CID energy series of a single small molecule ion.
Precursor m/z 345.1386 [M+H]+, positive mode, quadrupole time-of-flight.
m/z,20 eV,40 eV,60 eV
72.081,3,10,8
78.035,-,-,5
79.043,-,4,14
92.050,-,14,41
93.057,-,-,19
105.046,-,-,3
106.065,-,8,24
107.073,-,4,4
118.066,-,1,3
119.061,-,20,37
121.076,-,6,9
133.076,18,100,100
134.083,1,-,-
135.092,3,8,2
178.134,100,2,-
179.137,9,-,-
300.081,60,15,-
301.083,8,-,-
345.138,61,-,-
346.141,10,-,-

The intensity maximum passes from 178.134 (C10H16N3+) at low energy to 133.076 (C8H9N2+) at high energy.
Formula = C17H20N4O2S
Smiles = CN(C)CCN(Cc1ccccn1)S(=O)(=O)c1ccc(C#N)cc1
